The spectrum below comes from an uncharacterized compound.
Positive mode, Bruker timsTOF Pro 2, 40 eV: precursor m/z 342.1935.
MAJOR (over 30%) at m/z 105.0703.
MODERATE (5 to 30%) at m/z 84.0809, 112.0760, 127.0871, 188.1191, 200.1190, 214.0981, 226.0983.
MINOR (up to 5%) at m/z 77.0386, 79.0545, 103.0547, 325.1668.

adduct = [M+H]+
formula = C18H23N5O2
smiles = c1ccccc1CCn1nccc1NC(=O)C1CCCN(C(N)=O)C1
